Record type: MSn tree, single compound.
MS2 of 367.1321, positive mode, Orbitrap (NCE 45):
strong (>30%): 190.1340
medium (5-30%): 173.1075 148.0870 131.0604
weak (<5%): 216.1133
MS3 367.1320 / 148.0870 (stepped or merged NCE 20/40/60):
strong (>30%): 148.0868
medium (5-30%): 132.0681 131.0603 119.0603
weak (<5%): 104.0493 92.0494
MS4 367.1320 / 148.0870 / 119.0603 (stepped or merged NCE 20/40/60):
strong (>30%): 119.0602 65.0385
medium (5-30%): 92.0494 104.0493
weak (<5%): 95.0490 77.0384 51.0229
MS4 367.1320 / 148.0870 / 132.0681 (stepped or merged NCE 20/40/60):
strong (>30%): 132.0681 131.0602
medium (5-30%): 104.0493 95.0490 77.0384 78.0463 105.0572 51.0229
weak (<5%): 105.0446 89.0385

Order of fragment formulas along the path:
C20H20ClN4O+, minus C12H10ClNO gives C8H10N3+, minus CH3N gives C7H7N2+
C20H20ClN4O+, minus C12H10ClNO gives C8H10N3+, minus H2N gives C8H8N2+
adduct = [M+H]+
formula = C20H19ClN4O
smiles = C(=O)(NCc1ccc2c(c1)ncn2CCC)c1cc2cc(Cl)ccc2[nH]1
name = 5-CHLORO-N-[(1-PROPYL-1H-1,3-BENZODIAZOL-5-YL)METHYL]-1H-INDOLE-2-CARBOXAMIDE
